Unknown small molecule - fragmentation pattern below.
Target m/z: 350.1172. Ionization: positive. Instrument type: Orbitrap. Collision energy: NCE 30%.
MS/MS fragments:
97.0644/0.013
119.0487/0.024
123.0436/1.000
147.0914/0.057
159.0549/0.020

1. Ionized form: [M+H]+
2. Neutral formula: C16H19N3O4S
3. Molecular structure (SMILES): Cc1cc(C(=O)NCCN2c3ccccc3N(C)S2(=O)=O)c(C)o1
